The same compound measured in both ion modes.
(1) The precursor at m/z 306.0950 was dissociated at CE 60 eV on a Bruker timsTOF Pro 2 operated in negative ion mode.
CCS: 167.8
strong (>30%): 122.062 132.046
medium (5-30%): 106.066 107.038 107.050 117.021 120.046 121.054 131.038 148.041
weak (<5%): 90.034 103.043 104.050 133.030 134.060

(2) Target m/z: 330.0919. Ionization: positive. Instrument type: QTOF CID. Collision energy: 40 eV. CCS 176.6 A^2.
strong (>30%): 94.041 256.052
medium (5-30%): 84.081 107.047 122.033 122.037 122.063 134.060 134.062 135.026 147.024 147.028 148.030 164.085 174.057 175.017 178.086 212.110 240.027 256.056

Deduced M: 307.1023 from 306.0950 as [M-H]-; 307.1027 from 330.0919 as [M+Na]+.
{"formula": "C16H15F2NO3", "fragments": "from the [M-H]- precursor, 148.041 C8H6NO2-; 132.046 C8H6NO-; 131.038 C8H5NO-; 121.054 C7H7NO-; 120.046 C7H6NO-", "smiles": "Cc1cccc(OC(F)F)c1NC(=O)C1CC1c1ccco1"}
